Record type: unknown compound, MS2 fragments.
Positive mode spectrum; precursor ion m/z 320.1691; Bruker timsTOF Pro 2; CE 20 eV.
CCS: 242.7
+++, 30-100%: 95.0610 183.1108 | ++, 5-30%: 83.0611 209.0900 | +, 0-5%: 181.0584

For [M+H]+ the neutral molecule weighs 320.1691 - 1.0073 = 319.1618.
formula_candidates=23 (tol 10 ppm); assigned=C13H20F3N5O; error=-0.5 ppm; rdbe=5
How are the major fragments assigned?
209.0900 C8H12F3N2O+, loss of C5H9N3
183.1108 C7H14F3N2+, loss of C6H7N3O
83.0611 C4H7N2+, loss of C9H14F3N3O
Putative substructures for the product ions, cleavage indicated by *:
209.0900 *C(=O)N1CCCN(CC(F)(F)F)CC1
183.1108 *N1CCCN(CC(F)(F)F)CC1
83.0611 *c1cnn(C)c1
Identified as C(N1CCCN(C(=O)NCc2cnn(C)c2)CC1)C(F)(F)F (molecular formula C13H20F3N5O).
